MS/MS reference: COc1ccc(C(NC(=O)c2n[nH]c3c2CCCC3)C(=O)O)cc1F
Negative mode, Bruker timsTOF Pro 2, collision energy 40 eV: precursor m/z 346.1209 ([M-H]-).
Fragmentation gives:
peaks = [
    (117.0469,5),
    (118.0298,2),
    (119.0622,51),
    (121.0771,100),
    (138.0360,80),
    (148.0645,2),
    (152.0507,4),
    (165.0240,4),
    (166.0258,5),
    (180.0485,3),
    (180.0527,2),
    (302.1324,17)
]
Ion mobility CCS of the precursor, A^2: 248.0
